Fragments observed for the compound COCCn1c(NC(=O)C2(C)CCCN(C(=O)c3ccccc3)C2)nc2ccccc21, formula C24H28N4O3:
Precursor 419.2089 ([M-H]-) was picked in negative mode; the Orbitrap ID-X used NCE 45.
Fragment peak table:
44.9977 85
121.0292 28
146.0606 96 C9H8NO-
158.0713 18
202.1237 21 C13H16NO-
216.1027 22 C13H14NO2-
387.1826 100 C23H23N4O2-
